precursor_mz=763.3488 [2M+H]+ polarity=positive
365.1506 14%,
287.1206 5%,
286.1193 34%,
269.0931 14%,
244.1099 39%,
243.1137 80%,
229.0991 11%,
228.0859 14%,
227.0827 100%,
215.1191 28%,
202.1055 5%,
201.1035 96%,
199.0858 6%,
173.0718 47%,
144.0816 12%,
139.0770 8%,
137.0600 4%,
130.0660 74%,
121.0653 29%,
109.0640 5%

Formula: C21H23N3O4
Precursor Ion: C42H47N6O8+
Fragments: 243.1137 C14H15N2O2+, 227.0827 C13H11N2O2+, 201.1035 C12H13N2O+
Smiles: CCc1ccc(C2COCCN2C(=O)Cn2cc(C(N)=O)c3ccccc32)o1
Instrument: Bruker timsTOF Pro 2
Collision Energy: 60 eV
Ccs: 269.8
